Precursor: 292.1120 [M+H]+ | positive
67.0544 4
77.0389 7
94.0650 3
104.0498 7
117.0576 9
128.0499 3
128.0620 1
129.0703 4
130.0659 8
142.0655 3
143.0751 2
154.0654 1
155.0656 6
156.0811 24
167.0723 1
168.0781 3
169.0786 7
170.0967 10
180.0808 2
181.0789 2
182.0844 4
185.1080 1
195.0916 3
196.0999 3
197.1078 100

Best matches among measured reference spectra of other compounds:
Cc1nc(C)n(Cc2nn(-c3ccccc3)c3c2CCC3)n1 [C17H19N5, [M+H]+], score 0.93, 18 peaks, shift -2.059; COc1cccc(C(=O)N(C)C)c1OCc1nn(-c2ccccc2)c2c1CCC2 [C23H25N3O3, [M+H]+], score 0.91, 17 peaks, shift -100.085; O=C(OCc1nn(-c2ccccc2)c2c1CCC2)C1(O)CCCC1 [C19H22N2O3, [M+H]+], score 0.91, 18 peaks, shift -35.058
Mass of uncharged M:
291.1041
What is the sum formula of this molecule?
C14H17N3O2S
Major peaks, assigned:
197.1078 C13H13N2+; 104.0498 C7H6N+; 77.0389 C6H5+
Characteristic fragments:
77.0389 = phenyl
Compound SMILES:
CS(=O)(=O)NCc1nn(-c2ccccc2)c2c1CCC2
Instrument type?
Bruker timsTOF Pro 2
CE:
40 eV
CCS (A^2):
166.2
